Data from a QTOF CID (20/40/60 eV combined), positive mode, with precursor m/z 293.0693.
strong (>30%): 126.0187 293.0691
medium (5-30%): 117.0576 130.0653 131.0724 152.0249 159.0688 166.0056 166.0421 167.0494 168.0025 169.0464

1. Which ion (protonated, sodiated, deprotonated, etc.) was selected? [M+H]+
2. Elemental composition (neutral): C14H13ClN2O3
3. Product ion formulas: 166.0421 C9H9ClN+, 166.0056 C8H5ClNO+, 130.0653 C9H8N+, 126.0187 C5H4NO3+, 117.0576 C8H7N+
4. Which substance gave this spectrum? 8-chloro-1-(3-methoxy-1,2-oxazole-5-carbonyl)-1,2,3,4-tetrahydroquinoline
5. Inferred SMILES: c1(OC)cc(C(=O)N2CCCc3cccc(Cl)c32)on1
